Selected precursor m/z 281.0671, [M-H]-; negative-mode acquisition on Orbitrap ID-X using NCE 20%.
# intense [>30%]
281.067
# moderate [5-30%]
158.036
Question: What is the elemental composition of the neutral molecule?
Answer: C14H10N4O3
Question: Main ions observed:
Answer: 158.036 C8H4N3O-
Question: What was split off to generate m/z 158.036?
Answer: C6H5NO2
Question: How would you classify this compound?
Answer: Organoheterocyclic compounds > Benzimidazoles
Question: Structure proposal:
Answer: O=C(Nc1nc2ccccc2[nH]1)c1cccc([N+](=O)[O-])c1
